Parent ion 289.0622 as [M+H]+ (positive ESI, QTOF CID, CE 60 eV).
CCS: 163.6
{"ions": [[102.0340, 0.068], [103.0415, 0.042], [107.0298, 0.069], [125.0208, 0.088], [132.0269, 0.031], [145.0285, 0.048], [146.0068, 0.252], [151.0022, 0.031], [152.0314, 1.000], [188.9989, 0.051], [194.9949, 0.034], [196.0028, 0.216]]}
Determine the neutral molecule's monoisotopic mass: 288.0544. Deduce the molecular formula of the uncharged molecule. C12H11F3N2OS. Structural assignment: CCNC(=O)CSc1ccc(C#N)c(C(F)(F)F)c1.
